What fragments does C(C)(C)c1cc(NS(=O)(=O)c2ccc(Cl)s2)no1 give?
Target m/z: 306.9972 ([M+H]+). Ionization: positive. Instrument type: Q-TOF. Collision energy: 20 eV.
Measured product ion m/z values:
mz:
111.056, 112.076, 125.071, 126.079, 131.967, 137.017, 171.986, 172.994, 179.064, 180.918, 189.033, 206.051, 207.058, 241.020, 243.036, 306.998
Rel. Int.:
2, 4, 3, 3, 10, 14, 2, 6, 3, 9, 14, 3, 3, 3, 3, 100
assignment:
C5H7N2O+, C6H10NO+, C6H9N2O+, C6H10N2O+, -, -, -, -, -, C4H2ClO2S2+, C6H9N2O3S+, -, -, -, -, C10H12ClN2O3S2+
CCS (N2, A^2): 165.5
